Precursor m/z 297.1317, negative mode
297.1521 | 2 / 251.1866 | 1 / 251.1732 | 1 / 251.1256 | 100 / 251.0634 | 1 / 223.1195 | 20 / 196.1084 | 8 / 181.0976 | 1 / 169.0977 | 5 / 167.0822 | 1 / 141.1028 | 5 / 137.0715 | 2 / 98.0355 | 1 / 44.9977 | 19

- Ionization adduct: [M+HCOO]-
- Molecule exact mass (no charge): 252.1335
- Which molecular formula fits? C10H16N6O2
- Exercise: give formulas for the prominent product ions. 251.1256 C10H15N6O2-, 223.1195 C10H15N4O2-, 169.0977 C8H13N2O2-, 141.1028 C7H13N2O-
- Which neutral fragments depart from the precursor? CH2O2 (formic acid from the adduct) to 251.1256
- How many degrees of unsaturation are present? 6
- Putative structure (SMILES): CC(C)C1C(=O)NCCN1C(=O)Cn1cnnn1
- Which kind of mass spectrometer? Orbitrap ID-X
- Energy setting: NCE 15%
